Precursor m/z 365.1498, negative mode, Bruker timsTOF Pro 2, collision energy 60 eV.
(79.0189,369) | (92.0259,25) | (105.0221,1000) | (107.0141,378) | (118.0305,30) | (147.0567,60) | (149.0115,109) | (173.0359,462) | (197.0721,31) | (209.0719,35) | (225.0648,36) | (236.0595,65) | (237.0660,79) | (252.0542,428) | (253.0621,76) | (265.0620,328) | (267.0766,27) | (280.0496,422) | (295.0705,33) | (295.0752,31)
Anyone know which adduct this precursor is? [M-H]-. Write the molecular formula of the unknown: C21H22N2O4. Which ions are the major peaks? 280.0496 C15H8N2O4-, 265.0620 C15H9N2O3-, 252.0542 C14H8N2O3-, 237.0660 C14H9N2O2-, 173.0359 C9H5N2O2-. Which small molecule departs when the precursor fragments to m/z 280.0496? C6H13. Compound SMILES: COc1cc(C(=O)Nc2ccc3c(c2)C(=O)NC3)ccc1OC1CCCC1.
